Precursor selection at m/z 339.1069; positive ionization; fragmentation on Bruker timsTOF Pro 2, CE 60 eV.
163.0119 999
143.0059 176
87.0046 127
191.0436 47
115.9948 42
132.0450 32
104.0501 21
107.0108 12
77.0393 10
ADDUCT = [M+H]+
FORMULA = C15H13F3N4O2
FRAGMENTS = 191.0436 C7H6F3N2O+, 163.0119 C5H2F3N2O+
RDBE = 10
SMILES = CCn1cc(C(=O)NCc2nc3ccccc3o2)c(C(F)(F)F)n1
